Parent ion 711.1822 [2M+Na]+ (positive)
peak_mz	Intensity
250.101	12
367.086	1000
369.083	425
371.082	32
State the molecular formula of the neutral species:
C15H21ClN2O3S
MS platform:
Bruker timsTOF Pro 2
Collision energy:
40 eV
Collision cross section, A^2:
255.1
